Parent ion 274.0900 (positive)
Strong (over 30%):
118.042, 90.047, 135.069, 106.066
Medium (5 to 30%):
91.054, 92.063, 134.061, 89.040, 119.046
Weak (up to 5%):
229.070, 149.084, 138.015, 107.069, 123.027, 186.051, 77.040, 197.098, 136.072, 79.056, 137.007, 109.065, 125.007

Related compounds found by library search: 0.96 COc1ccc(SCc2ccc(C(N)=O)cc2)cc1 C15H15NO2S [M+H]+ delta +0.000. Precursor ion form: [M+H]+. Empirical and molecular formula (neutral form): C15H15NO2S. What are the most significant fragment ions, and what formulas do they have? 135.069 C8H9NO+; 118.042 C8H6O+; 90.047 C7H6+. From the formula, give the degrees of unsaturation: 9. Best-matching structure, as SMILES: COc1cccc(SCc2ccc(C(N)=O)cc2)c1. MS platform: Bruker timsTOF Pro 2. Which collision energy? 40 eV. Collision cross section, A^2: 156.7.
